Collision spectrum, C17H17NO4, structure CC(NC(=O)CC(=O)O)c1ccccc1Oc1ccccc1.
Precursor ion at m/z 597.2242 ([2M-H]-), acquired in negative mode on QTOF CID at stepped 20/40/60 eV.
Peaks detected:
Minor, up to 5%: 92.051, 119.050, 183.081, 212.109 | Intermediate, 5 to 30%: 93.035, 169.066, 195.082 | Dominant, over 30%: 134.061, 254.119, 298.109
Collision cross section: 246.7
